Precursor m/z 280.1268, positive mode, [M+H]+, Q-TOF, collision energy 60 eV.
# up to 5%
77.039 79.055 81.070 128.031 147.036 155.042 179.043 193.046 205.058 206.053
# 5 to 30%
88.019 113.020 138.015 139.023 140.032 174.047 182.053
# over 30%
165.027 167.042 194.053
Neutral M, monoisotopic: 279.1183. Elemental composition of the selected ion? C14H16F2N3O+. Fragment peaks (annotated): 194.053 C9H6F2N3+; 167.042 C8H5F2N2+; 165.027 C8H3F2N2+. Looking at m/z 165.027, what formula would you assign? C8H3F2N2+. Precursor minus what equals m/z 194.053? C5H10O. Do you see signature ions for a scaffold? 77.039 = phenyl. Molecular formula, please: C14H15F2N3O. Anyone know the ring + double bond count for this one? 8. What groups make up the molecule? aniline nitrogen, benzene ring, pyrimidine, aryl fluoride. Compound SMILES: Fc1cc2ncnc(NCC3CCCOC3)c2cc1F.
